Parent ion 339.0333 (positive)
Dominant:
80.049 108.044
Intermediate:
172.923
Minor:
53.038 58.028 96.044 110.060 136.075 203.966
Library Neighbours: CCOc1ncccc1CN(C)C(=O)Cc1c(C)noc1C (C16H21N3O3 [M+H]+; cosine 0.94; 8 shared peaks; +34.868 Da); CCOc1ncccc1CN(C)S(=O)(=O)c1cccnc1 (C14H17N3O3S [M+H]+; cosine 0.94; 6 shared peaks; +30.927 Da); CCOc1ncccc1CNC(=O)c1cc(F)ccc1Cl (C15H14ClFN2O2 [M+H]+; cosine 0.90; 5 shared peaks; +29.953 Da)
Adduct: [M+H]+
Formula: C14H15BrN2O3
Fragments: 172.923 C5H2BrO2+, 110.060 C6H8NO+, 108.044 C6H6NO+, 96.044 C5H6NO+, 80.049 C5H6N+
Name: 5-BROMO-N-[(2-ETHOXYPYRIDIN-3-YL)METHYL]-N-METHYLFURAN-2-CARBOXAMIDE
Smiles: CCOc1ncccc1CN(C)C(=O)c1ccc(Br)o1
Instrument: Orbitrap ID-X
Collision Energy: 60% (normalized)
